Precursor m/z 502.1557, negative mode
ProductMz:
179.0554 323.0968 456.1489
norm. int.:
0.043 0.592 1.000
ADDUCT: [M+HCOO]-
FORMULA: C20H27NO11
PRECURSOR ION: C21H28NO13-
FRAGMENTS: 456.1489 C20H26NO11-; 323.0968 C12H19O10-; 179.0554 C6H11O6-
NEUTRAL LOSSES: CH2O2 (formic acid from the adduct) to 456.1489
RDBE: 8
CLASS: Organooxygen compounds / Carbohydrates and carbohydrate conjugates
NP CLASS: Amino acids and Peptides; Amino acid glycosides
GROUPS: alcohol, nitrile, glycoside, benzene ring
SMILES: N#CC(OC1OC(COC2OC(CO)C(O)C(O)C2O)C(O)C(O)C1O)c1ccccc1
NAME: amygdalin
REPORTED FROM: Prunus armeniaca, Prunus persica and others
INSTRUMENT: Orbitrap ID-X
COLLISION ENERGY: 15% (normalized)
